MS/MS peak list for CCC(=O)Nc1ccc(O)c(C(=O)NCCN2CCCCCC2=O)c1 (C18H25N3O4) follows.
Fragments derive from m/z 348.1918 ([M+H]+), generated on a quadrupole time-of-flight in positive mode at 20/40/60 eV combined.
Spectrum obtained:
strong (>30%): 140.107 [C8H14NO+]
medium (5-30%): 139.123 [C8H15N2+] 157.134 [C8H17N2O+] 192.066 [C10H10NO3+] 348.193 [C18H26N3O4+]
weak (<5%): 108.045 [C6H6NO+] 235.108 [C12H15N2O3+] 292.166 [C15H22N3O3+]
